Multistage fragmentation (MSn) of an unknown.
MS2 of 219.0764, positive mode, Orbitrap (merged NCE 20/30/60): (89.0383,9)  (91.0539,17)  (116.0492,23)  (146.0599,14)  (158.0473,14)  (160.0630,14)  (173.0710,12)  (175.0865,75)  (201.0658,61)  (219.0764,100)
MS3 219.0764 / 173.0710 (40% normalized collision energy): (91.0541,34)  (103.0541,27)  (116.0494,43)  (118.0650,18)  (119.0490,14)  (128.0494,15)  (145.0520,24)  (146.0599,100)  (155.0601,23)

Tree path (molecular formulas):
C11H11N2O3+, minus CH2O2 gives C10H9N2O+
Adduct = [M+H]+
Formula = C11H10N2O3
Smiles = c1(=O)c2ccccc2c(CC(=O)O)nn1C
